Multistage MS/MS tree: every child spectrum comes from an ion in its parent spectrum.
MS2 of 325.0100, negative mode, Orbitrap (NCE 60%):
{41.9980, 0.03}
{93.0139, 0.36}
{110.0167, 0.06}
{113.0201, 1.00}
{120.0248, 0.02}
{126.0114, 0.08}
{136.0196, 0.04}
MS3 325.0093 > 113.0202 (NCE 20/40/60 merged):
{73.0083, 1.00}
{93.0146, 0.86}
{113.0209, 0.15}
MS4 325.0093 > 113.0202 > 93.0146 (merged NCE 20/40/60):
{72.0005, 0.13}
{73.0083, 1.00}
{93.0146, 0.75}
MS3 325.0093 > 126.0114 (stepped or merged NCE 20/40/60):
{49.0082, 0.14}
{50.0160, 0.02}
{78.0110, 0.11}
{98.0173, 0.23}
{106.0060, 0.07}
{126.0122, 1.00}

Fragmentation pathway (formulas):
C13H7F2N2O4S- -(C7H4N2O4S)-> C6H3F2- -(FH)-> C6H2F-
{"adduct": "[M-H]-", "formula": "C13H8F2N2O4S", "name": "2,4-DIFLUORO-N-[3-(FURAN-3-YL)-1,2-OXAZOL-5-YL]BENZENE-1-SULFONAMIDE", "smiles": "O=S(=O)(Nc1cc(-c2ccoc2)no1)c1ccc(F)cc1F"}
